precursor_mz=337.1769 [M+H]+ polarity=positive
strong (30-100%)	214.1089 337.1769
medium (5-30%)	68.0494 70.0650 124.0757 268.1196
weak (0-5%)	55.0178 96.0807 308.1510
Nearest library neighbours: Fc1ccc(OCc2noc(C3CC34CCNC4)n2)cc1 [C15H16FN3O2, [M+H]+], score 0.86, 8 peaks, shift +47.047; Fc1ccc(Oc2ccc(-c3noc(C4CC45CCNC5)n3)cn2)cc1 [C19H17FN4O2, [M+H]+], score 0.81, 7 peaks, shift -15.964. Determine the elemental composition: C18H20N6O. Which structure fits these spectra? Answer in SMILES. c1nc(-n2nc(C)cc2C)ccc1-c1noc(C2CC23CCNC3)n1. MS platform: Orbitrap ID-X. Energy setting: 20% (normalized).
